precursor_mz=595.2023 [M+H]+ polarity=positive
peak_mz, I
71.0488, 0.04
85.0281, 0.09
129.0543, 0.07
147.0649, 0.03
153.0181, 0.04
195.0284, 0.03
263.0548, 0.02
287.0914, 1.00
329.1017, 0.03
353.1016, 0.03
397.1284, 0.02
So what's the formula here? C28H34O14. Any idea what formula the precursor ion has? C28H35O14+. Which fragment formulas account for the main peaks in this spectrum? 287.0914 C16H15O5+, 129.0543 C6H9O3+, 85.0281 C4H5O2+. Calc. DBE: 12. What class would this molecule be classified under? Flavonoids. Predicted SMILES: COc1ccc(C2CC(=O)c3c(O)cc(OC4OC(CO)C(O)C(O)C4OC4OC(C)C(O)C(O)C4O)cc3O2)cc1. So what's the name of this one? Poncirin. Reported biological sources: Citrus maxima, Citrus trifoliata, among others. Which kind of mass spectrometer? Orbitrap ID-X. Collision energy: 20% (normalized).
